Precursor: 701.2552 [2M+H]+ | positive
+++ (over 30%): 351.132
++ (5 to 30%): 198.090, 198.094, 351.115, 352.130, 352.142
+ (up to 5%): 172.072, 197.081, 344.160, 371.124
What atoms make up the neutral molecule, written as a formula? C18H17F3N2O2. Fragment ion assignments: 351.132 C18H18F3N2O2+. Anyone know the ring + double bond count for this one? 10. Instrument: Bruker timsTOF Pro 2. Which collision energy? 60 eV. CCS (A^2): 271.6.
